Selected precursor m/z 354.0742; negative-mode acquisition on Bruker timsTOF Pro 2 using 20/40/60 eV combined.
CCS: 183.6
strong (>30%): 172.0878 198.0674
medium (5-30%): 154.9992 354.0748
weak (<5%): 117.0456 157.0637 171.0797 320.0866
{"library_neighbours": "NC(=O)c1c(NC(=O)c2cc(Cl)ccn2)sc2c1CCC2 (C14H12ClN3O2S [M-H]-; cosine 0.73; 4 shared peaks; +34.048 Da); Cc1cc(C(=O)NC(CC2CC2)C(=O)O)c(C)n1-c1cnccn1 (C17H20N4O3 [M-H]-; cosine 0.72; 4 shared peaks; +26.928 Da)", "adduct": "[M-H]-", "neutral_mass": "355.0813", "candidate_formulas": "C18H17N3OS2 (+0.5 ppm), C12H22ClF4NS2 (-1.0 ppm), C9H17F4N3O5S (-2.9 ppm), C13H12F3N7S (-3.4 ppm); 111 CHNOPSFCl formulas within 10 ppm", "formula": "C18H17N3OS2", "groups": "amide; thioether; benzene ring; thiophene; imidazole", "smiles": "Cc1c[nH]c(-c2ccccc2NC(=O)C2SCCc3sccc32)n1"}
